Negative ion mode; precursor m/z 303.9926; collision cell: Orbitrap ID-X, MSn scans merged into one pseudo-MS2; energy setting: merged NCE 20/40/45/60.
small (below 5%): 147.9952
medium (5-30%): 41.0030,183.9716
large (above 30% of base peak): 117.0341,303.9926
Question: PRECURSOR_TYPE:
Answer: [M-H]-
Question: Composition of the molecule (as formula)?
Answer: C15H9Cl2NO2
Question: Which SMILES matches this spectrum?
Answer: O=c1cc(Nc2cc(Cl)cc(Cl)c2)c2ccccc2o1
Question: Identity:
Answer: 4-(3,5-dichloroanilino)-2H-chromen-2-one
